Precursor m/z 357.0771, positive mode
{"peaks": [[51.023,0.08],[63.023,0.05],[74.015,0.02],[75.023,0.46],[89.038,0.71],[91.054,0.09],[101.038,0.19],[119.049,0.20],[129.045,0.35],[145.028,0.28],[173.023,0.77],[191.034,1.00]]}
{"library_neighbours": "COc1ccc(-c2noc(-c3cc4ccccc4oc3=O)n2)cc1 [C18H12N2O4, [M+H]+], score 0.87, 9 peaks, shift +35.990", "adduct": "[M+H]+", "neutral_mass": "356.0685", "formula": "C22H12O5", "rdbe": "17", "smiles": "O=C(c1cc2ccccc2oc1=O)c1coc2c1cc(O)c1ccccc12", "instrument": "Orbitrap ID-X, MSn scans merged into one pseudo-MS2", "collision_energy": "NCE 20/30/40/60 merged"}
